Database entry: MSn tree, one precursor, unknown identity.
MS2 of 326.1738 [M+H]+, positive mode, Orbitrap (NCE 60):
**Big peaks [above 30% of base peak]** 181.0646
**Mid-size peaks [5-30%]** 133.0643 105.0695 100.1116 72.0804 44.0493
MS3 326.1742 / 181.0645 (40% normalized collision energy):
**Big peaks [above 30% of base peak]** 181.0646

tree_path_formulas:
C20H24NO3+, minus C7H15NO2 gives C13H9O+
{"formula": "C20H23NO3", "smiles": "CCN(CC)CCOC(=O)C1c2ccccc2Oc2ccccc21"}
